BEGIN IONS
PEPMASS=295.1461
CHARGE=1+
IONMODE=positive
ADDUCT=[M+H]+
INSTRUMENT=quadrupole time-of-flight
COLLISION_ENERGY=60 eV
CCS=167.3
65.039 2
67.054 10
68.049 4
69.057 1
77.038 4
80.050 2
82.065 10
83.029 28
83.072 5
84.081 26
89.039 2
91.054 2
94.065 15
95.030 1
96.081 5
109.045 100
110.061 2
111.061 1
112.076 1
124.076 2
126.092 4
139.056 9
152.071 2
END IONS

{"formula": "C15H19FN2O3", "smiles": "c1(C)ccc(F)cc1OCC(=O)N1CCCC(C(N)=O)C1"}
